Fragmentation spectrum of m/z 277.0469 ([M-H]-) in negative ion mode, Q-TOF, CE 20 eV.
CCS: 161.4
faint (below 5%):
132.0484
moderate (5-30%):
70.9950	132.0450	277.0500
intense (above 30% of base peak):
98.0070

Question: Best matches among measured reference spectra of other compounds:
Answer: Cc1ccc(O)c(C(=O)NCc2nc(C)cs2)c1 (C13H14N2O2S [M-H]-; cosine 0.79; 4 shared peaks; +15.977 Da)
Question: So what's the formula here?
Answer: C13H14N2OS2
Question: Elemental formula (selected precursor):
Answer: C13H13N2OS2-
Question: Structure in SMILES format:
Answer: CSCc1ccccc1NC(=O)c1scnc1C
